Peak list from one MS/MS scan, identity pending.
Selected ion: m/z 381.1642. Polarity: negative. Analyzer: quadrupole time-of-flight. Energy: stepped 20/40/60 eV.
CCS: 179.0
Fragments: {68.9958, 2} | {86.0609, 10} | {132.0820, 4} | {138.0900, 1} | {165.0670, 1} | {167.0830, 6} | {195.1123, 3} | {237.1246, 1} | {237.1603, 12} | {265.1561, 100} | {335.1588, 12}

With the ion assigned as [M+HCOO]-, the free molecule has mass 381.1642 - 44.9982 = 336.1660.
Note: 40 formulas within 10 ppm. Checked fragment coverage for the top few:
C15H23F3N2O3 -0.2 ppm, 99%
C13H20N8O3 +0.5 ppm, 99%
C13H20F4N6 -7.6 ppm, 100%
C11H19F3N8O +7.7 ppm, 100%
Candidates C15H23F3N2O3 and C13H20F4N6 explain the spectrum equally; C15H23F3N2O3 is correct (-0.2 ppm, RDBE 4).
Identify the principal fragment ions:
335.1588 C15H22F3N2O3-, loss of formic acid from the adduct (CH2O2)
265.1561 C14H21N2O3-, loss of C2H3F3O2
237.1603 C13H21N2O2-, loss of C3H3F3O3
167.0830 C8H11N2O2-, loss of C8H13F3O3
86.0609 C4H8NO-, loss of C12H16F3NO4
Substructures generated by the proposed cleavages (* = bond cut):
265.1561 *C(O)C1CCCN1C(=O)C1CCCN1C(=O)C(C)C
237.1603 *C1CCCN1C(=O)C1CCCN1C(=O)C(C)C
86.0609 *N(*)C(=O)C(C)C
Pretty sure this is CC(C)C(=O)N1CCCC1C(=O)N1CCCC1C(O)C(F)(F)F - formula checks out as C15H23F3N2O3.
